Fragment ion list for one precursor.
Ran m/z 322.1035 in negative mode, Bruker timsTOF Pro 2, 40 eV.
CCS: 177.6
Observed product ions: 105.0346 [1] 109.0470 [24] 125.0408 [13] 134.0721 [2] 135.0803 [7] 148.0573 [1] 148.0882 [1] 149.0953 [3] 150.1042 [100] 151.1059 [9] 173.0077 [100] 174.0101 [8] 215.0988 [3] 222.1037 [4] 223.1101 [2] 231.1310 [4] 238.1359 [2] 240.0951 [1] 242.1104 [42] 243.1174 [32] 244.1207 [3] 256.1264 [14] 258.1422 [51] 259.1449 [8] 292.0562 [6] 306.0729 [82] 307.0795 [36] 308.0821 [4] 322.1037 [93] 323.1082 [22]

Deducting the [M-H]- adduct from the precursor gives 322.1035 + 1.0073 = 323.1108 Da.
How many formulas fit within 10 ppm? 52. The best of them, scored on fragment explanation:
C7H20ClF2N7OS +0.3 ppm, 74%
C15H18FN3O2S +1.2 ppm, 91%
C12H19F2N3O3S -2.3 ppm, 77%
C12H16F3N3O4 +4.6 ppm, 77%
C8H15F2N9OS +6.0 ppm, 70%
Preferred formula C15H18FN3O2S -- +1.2 ppm, RDBE 8, strongest fragment support.
Diagnostic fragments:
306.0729 C14H13FN3O2S-, loss of CH4
292.0562 C13H11FN3O2S-, loss of C2H6
173.0077 C7H6FO2S-, loss of C8H11N3
150.1042 C8H12N3-, loss of C7H5FO2S
109.0470 C7H6F-, loss of C8H11N3O2S
Candidate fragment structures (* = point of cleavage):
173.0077 *S(=O)(=O)c1cc(C)cc(F)c1
150.1042 *Nc1cnc(C(C)(C)C)nc1
109.0470 *c1cc(C)cc(F)c1
Verdict: N-(2-tert-butylpyrimidin-5-yl)-3-fluoro-5-methylbenzene-1-sulfonamide, formula C15H18FN3O2S, SMILES Cc1cc(F)cc(S(=O)(=O)Nc2cnc(C(C)(C)C)nc2)c1.
